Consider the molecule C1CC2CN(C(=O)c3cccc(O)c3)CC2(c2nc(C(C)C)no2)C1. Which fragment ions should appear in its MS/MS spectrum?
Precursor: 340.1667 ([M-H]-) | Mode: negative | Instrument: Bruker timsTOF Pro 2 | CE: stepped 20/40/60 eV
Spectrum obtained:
m/z: 176.0825, intensity: 100, annotation: C9H10N3O-; m/z: 340.1641, intensity: 99; m/z: 187.0606, intensity: 15; m/z: 297.1130, intensity: 14, annotation: C16H15N3O3-; m/z: 255.1164, intensity: 10
CCS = 197.6
